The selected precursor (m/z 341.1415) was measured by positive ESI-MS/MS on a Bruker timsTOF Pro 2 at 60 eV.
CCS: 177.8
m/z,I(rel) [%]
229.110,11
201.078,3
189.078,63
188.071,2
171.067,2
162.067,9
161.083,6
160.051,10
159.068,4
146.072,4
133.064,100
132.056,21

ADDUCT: [M+H]+
FORMULA: C18H17FN4O2
FRAGMENTS: 133.064 C9H9O+
SMILES: Cn1cnc2cc(C(=O)N3CCC(Oc4ccc(F)cc4)C3)cnc21
NAME: 3-(4-fluorophenoxy)-1-{3-methyl-3H-imidazo[4,5-b]pyridine-6-carbonyl}pyrrolidine
